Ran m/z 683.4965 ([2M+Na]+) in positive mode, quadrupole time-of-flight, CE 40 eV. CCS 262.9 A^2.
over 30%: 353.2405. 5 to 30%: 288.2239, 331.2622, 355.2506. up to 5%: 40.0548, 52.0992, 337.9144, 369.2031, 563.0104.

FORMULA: C18H30N6
PRECURSOR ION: C36H60N12Na+
FRAGMENTS: 353.2405 C18H30N6Na+
